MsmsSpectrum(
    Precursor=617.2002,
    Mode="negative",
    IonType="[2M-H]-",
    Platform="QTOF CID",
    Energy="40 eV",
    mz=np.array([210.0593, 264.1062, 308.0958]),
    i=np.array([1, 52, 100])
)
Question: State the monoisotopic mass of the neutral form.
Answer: 309.1035
Question: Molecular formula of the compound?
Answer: C15H19NO4S
Question: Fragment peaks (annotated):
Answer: 308.0958 C15H18NO4S-, 264.1062 C14H18NO2S-
Question: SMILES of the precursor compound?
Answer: O=C(O)C1CCN(S(=O)(=O)c2ccc3c(c2)CCCC3)C1
